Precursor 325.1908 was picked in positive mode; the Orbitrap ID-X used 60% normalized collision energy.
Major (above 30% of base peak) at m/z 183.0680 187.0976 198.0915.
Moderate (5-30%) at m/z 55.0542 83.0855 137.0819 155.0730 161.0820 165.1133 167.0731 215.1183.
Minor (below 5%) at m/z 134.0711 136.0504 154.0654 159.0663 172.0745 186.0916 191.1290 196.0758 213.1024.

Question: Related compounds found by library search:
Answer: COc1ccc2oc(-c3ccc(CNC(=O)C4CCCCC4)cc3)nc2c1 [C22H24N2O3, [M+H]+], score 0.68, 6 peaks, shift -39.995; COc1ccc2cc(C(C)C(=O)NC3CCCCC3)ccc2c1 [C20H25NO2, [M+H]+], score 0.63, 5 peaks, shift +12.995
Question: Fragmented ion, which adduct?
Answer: [M+H]+
Question: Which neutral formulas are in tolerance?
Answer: C10H22F2N8O2 (+0.4 ppm), C20H24N2O2 (-0.8 ppm), C15H27F3N2S (-3.6 ppm), C13H21FN8O (+4.0 ppm), C17H25FN2O3 (-4.3 ppm); 13 CHNOPSFCl formulas within 5 ppm
Question: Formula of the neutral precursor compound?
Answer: C20H24N2O2
Question: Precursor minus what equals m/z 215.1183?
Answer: C7H10O
Question: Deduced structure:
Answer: COc1ccc(-c2ncccc2CNC(=O)CC2CCCC2)cc1
Question: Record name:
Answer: 2-CYCLOPENTYL-N-{[2-(4-METHOXYPHENYL)PYRIDIN-3-YL]METHYL}ACETAMIDE
